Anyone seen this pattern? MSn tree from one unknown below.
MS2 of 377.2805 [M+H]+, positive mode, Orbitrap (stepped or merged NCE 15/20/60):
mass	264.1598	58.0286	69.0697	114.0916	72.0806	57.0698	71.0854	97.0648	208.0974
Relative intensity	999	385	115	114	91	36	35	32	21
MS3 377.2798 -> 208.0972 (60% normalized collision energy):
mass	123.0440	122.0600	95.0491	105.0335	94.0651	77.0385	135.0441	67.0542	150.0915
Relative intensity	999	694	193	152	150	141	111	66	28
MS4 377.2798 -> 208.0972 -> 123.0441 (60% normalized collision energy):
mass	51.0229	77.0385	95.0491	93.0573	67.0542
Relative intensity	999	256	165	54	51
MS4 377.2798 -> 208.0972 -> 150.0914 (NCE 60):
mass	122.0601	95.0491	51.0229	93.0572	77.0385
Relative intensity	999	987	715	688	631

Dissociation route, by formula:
C22H37N2O3+ -(C11H23N)-> C11H14NO3+ -(C2H2O2)-> C9H12NO+
Elemental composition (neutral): C22H36N2O3
Please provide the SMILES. CCOc1cc(CNC2CCC(C)CC2)ccc1OCC(=O)NC(C)(C)C
